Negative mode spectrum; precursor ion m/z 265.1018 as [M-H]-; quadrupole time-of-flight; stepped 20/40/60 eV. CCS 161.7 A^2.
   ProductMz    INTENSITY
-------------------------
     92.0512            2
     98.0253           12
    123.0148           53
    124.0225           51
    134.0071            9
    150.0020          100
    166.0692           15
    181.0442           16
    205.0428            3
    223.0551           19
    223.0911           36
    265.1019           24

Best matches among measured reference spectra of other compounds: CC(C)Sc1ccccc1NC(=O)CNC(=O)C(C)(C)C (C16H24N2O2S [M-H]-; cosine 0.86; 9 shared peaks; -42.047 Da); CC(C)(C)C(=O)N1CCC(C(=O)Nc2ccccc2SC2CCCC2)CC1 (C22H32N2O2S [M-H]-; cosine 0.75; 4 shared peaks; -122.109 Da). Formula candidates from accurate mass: C13H18N2O2S (+0.7 ppm), C15H19ClO2 (+6.5 ppm), C5H14F4N6O2 (-8.9 ppm); 22 CHNOPSFCl formulas within 10 ppm. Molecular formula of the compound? C13H18N2O2S. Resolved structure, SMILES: CC(=O)NCC(=O)Nc1ccccc1SC(C)C.
